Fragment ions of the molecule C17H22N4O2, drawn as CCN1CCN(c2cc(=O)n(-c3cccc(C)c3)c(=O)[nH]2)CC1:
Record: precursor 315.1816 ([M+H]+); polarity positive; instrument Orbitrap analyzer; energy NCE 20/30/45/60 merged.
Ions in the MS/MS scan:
#MZ  Abund  Annotation
44.0494  93  C2H6N+
70.0649  55  C4H8N+
72.0806  161  C4H10N+
98.0963  63  C6H12N+
111.0551  136
134.0599  147
137.0708  90
139.1229  121
182.1288  73
244.1081  157  C13H14N3O2+
270.1238  130  C15H16N3O2+
315.1814  1000  C17H23N4O2+
